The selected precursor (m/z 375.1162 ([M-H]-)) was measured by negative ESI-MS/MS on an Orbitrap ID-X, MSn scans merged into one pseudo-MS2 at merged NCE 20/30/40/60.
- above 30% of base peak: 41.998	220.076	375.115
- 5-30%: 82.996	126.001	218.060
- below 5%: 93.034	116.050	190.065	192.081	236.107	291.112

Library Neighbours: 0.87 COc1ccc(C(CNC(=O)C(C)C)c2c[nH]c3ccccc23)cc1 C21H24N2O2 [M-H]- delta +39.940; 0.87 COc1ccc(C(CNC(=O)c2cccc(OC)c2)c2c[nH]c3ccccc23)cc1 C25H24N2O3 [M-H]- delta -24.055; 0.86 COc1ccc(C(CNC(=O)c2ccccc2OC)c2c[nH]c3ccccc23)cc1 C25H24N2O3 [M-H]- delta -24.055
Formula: C22H20N2O2S
Smiles: COc1ccc(C(CNC(=O)c2cccs2)c2c[nH]c3ccccc23)cc1
